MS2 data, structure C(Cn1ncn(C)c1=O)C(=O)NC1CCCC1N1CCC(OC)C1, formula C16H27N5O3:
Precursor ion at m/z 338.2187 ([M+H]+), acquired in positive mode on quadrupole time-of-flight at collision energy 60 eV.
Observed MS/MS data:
peak 67.056 3 C5H7+, peak 72.046 18 C3H6NO+, peak 84.082 100 C5H10N+
peak 100.052 33 C3H6N3O+, peak 112.052 7 C4H6N3O+, peak 136.113 4 C9H14N+
peak 138.092 52 C8H12NO+, peak 168.139 2 C10H18NO+
